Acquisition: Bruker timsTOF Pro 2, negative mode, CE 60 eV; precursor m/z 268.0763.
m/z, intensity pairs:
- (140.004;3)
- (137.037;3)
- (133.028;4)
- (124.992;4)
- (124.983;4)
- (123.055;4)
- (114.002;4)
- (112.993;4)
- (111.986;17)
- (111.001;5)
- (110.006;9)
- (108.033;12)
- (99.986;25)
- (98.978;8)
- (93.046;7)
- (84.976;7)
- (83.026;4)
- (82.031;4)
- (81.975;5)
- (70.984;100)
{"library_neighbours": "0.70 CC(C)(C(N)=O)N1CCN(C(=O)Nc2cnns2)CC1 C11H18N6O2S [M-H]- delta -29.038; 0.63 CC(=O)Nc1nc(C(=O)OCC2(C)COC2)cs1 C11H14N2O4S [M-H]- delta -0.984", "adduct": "[M-H]-", "formula": "C11H15N3O3S", "fragments": "111.986 C4H2NOS-; 108.033 C5H4N2O-; 99.986 C3H2NOS-; 98.978 C3HNOS-; 93.046 C5H5N2-; 84.976 C3HOS-; 81.975 C3NS-; 70.984 C2HNS-", "smiles": "CC(C)N1CCN(C(=O)c2csc(=O)[nH]2)CC1=O"}
